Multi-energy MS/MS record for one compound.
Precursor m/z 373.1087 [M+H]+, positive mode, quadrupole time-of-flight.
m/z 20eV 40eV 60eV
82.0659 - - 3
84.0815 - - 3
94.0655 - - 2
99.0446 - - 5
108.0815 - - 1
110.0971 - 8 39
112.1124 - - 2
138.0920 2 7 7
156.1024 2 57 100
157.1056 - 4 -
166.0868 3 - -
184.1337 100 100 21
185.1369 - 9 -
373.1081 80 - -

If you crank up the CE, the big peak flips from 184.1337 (C10H18NO2+) to 156.1024 (C8H14NO2+).
formula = C17H22Cl2N2O3
smiles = CC(C(=O)Nc1cc(Cl)ccc1Cl)N1CCCC(C(=O)OCC)C1
